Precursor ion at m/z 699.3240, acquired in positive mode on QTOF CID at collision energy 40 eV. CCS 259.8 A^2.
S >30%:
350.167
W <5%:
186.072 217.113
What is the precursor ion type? [2M+H]+
Which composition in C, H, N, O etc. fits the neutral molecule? C21H20FN3O
How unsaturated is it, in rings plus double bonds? 13
Can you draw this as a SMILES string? c1cc(C(c2cccnc2)N(C)C(=O)Nc2ccccc2C)ccc1F
Any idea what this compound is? 3-[(4-fluorophenyl)(pyridin-3-yl)methyl]-3-methyl-1-(2-methylphenyl)urea
